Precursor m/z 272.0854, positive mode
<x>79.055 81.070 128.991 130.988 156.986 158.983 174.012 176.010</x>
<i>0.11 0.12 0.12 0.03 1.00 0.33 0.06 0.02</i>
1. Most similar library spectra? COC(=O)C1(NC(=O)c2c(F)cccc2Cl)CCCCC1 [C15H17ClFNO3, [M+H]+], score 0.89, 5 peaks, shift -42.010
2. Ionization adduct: [M+H]+
3. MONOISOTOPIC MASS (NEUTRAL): 271.0775
4. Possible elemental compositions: C13H15ClFNO2 (+2.2 ppm), C16H14ClNO (+6.4 ppm), C15H14NO2P (+7.0 ppm), C14H10FN3O2 (+8.9 ppm); 27 CHNOPSFCl formulas within 10 ppm
5. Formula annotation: C13H15ClFNO2
6. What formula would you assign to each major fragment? 174.012 C7H6ClFNO+, 156.986 C7H3ClFO+, 128.991 C6H3ClF+, 81.070 C6H9+, 79.055 C6H7+
7. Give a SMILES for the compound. O=C(NCCC1CCCO1)c1cc(Cl)ccc1F
8. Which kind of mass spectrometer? Bruker timsTOF Pro 2
9. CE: 40 eV
10. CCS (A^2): 158.0
